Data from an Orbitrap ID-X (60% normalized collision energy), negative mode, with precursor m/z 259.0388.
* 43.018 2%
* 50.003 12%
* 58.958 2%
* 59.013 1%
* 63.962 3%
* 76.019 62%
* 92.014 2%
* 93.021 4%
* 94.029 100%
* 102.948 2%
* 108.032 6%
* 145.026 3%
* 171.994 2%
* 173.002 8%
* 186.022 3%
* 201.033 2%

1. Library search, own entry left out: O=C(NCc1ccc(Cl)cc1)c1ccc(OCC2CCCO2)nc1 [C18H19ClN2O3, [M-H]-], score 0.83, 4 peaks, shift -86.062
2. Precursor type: [M-H]-
3. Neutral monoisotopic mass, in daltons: 260.0467
4. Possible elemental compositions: C7H14FO7P (-0.2 ppm), C9H12N2O5S (-2.4 ppm), C15H10F2S (-4.0 ppm); 23 CHNOPSFCl formulas within 5 ppm
5. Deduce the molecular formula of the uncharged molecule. C9H12N2O5S
6. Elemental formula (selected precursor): C9H11N2O5S-
7. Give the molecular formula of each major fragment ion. 173.002 C5H5N2O3S-; 94.029 C5H4NO-; 93.021 C5H3NO-; 76.019 C5H2N-; 63.962 O2S-
8. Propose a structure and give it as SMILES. CCOc1ccc(S(=O)(=O)NCC(=O)O)cn1
